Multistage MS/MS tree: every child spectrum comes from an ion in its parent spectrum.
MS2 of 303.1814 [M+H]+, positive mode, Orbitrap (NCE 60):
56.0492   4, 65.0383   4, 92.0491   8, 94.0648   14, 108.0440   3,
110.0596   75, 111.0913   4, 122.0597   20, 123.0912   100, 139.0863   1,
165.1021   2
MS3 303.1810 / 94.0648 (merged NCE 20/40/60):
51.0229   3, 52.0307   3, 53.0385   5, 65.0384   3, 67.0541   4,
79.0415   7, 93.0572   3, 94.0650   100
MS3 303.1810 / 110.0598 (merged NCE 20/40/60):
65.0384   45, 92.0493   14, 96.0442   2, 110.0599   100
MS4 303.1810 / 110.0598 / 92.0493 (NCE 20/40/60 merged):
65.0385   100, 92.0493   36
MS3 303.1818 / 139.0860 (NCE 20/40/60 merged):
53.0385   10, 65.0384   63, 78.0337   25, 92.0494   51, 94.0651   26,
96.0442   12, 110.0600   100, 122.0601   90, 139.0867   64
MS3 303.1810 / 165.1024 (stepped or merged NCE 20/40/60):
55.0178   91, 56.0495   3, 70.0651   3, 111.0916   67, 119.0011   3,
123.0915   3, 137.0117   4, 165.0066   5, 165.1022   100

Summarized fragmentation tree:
C16H23N4O2+, minus C10H15N3O2 gives C6H8N+
C16H23N4O2+, minus C10H15N3O gives C6H8NO+, minus H2O gives C6H6N+
C16H23N4O2+, minus C9H12N2O gives C7H11N2O+
C16H23N4O2+, minus C7H10N2O gives C9H13N2O+
FORMULA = C16H22N4O2
SMILES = c1(C)c(CCC(=O)NCc2cccnc2OC)c(C)nn1C
NAME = N-[(2-METHOXYPYRIDIN-3-YL)METHYL]-3-(1,3,5-TRIMETHYL-1H-PYRAZOL-4-YL)PROPANAMIDE
